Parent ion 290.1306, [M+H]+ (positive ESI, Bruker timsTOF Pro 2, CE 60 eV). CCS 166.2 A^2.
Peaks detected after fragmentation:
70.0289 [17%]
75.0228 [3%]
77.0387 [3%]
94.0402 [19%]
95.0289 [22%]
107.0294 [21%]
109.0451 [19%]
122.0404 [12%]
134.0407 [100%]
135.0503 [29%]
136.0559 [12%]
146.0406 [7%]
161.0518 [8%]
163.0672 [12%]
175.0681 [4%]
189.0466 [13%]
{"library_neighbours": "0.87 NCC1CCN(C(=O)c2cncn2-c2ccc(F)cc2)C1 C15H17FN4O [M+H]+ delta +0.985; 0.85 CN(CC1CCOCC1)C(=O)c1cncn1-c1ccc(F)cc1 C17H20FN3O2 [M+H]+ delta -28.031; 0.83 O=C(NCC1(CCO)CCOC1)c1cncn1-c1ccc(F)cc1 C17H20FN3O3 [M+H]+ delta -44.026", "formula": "C15H16FN3O2", "groups": "amide; benzene ring; morpholine; imidazole; aryl fluoride", "smiles": "CC1CN(C(=O)c2cncn2-c2ccc(F)cc2)CCO1", "name": "4-[1-(4-fluorophenyl)-1H-imidazole-5-carbonyl]-2-methylmorpholine"}
